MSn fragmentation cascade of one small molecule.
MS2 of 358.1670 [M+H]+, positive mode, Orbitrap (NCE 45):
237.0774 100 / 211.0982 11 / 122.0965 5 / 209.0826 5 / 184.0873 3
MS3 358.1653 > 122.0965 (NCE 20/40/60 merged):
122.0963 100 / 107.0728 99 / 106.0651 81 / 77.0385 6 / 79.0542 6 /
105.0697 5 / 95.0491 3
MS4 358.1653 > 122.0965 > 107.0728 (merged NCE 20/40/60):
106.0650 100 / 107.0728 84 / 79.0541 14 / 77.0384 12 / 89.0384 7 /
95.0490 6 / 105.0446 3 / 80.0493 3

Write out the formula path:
C21H20N5O+ -(C13H8N4O)-> C8H12N+ -(CH3)-> C7H9N+
Q: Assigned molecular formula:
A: C21H19N5O
Q: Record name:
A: 1-(3,4-DIMETHYLPHENYL)-3-[2-(PYRIDIN-4-YL)IMIDAZO[1,2-A]PYRIDIN-3-YL]UREA
Q: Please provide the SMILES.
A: Cc1ccc(NC(=O)Nc2c(-c3ccncc3)nc3ccccn23)cc1C
